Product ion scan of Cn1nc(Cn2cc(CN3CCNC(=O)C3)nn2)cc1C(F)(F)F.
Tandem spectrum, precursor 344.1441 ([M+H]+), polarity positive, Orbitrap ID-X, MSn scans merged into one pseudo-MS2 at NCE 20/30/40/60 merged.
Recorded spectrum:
44.050	41	C2H6N+
68.995	219	CF3+
70.021	24
72.044	45	C3H6NO+
85.076	123	C4H9N2+
93.045	27	C5H5N2+
93.057	32
101.071	82	C4H9N2O+
110.021	176
116.031	41	C5H4F2N+
120.068	24
137.071	69
163.048	999	C6H6F3N2+
176.056	27
181.058	229
189.064	311
216.075	498
218.064	76
316.150	178	C12H17F3N7+
344.144	44	C13H17F3N7O+
